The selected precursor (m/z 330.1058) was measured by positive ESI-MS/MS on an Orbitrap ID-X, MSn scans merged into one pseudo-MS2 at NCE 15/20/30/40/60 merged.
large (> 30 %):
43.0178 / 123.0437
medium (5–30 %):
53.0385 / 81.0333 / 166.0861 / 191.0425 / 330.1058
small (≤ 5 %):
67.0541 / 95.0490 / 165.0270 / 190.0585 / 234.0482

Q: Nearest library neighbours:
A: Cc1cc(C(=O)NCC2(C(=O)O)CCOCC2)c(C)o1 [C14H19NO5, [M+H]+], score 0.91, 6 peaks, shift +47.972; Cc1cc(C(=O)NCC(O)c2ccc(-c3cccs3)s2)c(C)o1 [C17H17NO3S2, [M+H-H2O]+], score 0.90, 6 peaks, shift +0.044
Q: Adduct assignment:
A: [M+H]+
Q: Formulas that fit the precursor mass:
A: C12H11N9O3 (+0.1 ppm), C14H14F3N3O3 (-0.6 ppm), C16H18ClF2NO2 (-2.7 ppm), C10H16N7O4P (-4.9 ppm); 34 CHNOPSFCl formulas within 5 ppm
Q: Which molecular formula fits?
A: C14H14F3N3O3
Q: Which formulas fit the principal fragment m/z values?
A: 123.0437 C7H7O2+; 81.0333 C5H5O+; 43.0178 C2H3O+
Q: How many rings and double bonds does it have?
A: 8
Q: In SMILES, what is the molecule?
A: C(=O)(NCCn1nc(C(F)(F)F)ccc1=O)c1cc(C)oc1C
